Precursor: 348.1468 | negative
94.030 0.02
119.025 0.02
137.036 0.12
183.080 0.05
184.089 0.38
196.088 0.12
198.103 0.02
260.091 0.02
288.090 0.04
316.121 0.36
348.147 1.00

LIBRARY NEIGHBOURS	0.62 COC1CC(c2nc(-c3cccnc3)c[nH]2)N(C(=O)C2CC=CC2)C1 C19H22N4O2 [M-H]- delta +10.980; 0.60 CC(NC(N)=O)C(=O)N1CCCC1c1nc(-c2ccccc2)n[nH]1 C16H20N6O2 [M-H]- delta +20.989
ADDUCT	[M-H]-
CANDIDATE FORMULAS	C19H19N5O2 (+0.6 ppm), C13H24ClF4N3O (-0.9 ppm), C9H26ClFN7O2P (-5.0 ppm); 54 CHNOPSFCl formulas within 10 ppm
FORMULA	C19H19N5O2
PRECURSOR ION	C19H18N5O2-
SMILES	COc1ncccc1C(=O)N1CCCC1c1nc(-c2ccccc2)n[nH]1
NAME	2-methoxy-3-[2-(3-phenyl-1H-1,2,4-triazol-5-yl)pyrrolidine-1-carbonyl]pyridine
INSTRUMENT	Bruker timsTOF Pro 2
COLLISION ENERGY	stepped 20/40/60 eV
CCS	185.4
